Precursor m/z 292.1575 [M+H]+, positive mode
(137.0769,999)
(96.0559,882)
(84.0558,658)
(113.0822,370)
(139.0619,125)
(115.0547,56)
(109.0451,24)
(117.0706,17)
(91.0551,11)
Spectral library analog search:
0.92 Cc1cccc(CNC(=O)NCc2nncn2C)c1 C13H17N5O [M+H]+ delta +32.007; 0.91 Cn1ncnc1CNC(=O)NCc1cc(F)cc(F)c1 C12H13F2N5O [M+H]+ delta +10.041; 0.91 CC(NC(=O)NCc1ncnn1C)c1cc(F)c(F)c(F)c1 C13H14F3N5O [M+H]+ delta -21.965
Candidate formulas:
C14H18FN5O (+2.4 ppm), C12H23FN3O2P (-3.3 ppm), C8H20F3N5O3 (-5.5 ppm), C17H17N5 (+6.3 ppm), C15H27Cl2N (-6.3 ppm); 16 CHNOPSFCl formulas within 10 ppm
Candidate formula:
C14H18FN5O
Determine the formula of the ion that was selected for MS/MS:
C14H19FN5O+
Any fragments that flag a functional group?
109.0451 = fluorobenzyl
Can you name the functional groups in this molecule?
urea, benzene ring, aryl fluoride
Putative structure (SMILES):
Cc1cc(CNC(=O)NCc2ncnn2C)cc(C)c1F
Instrument:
Bruker timsTOF Pro 2
Which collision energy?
40 eV
CCS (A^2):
170.6
